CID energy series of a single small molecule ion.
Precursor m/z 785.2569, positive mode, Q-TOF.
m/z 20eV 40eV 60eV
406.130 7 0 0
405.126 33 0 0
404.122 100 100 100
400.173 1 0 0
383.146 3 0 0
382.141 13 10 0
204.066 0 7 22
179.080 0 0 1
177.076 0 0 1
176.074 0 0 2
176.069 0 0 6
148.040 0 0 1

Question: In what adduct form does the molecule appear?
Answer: [2M+Na]+
Question: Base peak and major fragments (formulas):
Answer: 404.122 C20H19N3NaO5+, 204.066 C11H10NO3+
Question: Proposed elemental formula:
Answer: C20H19N3O5
Question: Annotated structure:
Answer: NC(=O)C1CN(C(=O)CCCn2c(=O)oc3ccccc32)c2ccccc2O1
